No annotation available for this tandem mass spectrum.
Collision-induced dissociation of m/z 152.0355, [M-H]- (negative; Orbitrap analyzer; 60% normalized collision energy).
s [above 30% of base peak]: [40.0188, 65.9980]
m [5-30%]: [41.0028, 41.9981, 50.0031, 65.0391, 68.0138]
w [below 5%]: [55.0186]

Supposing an [M-H]- ion, M works out to 152.0355 + 1.0073 = 153.0428 Da.
2 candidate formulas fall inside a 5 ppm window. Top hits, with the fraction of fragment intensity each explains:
C7H7NO3 +1.2 ppm, 100%
C5H9F2NS +2.6 ppm, 23%
Since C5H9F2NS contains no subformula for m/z 65.9980, and C7H7NO3 yields C3NO-, the latter is preferred.
The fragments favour C7H7NO3 (+1.2 ppm; RDBE 5).
The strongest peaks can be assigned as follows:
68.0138 C3H2NO-, loss of C4H4O2
65.9980 C3NO-, loss of C4H6O2
50.0031 C3N-, loss of C4H6O3
40.0188 C2H2N-, loss of C5H4O3
Substructures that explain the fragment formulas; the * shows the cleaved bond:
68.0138 *c1cnoc1*
65.9980 *c1cnoc1*
Answer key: 5-Cyclopropylisoxazole-4-carboxylic acid (C7H7NO3); SMILES c1noc(C2CC2)c1C(=O)O
